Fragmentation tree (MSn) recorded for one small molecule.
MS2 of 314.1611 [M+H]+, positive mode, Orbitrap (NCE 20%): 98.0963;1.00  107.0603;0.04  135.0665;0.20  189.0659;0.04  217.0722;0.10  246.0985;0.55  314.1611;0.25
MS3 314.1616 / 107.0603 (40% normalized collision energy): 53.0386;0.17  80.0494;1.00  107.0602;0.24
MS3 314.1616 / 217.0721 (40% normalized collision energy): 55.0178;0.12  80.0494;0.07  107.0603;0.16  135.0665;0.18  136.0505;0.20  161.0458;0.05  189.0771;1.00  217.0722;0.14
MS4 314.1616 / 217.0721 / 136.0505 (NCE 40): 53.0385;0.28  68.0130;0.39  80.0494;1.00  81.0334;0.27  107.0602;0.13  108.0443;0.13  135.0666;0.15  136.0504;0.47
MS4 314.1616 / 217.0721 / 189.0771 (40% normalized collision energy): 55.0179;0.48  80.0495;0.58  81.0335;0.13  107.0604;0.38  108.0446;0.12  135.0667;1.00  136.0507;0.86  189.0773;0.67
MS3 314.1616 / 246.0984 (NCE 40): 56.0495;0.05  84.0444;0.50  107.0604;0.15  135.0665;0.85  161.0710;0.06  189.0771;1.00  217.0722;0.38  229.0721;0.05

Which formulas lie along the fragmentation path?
C16H20N5O2+, minus C10H13N3O2 gives C6H7N2+
C16H20N5O2+, minus C6H11N gives C10H9N4O2+, minus CO gives C9H9N4O+
C16H20N5O2+, minus C5H8 gives C11H12N5O2+
FORMULA	C16H19N5O2
SMILES	O=C(Nc1ccc2n[nH]nc2c1)C1CC(=O)N(C2CCCC2)C1
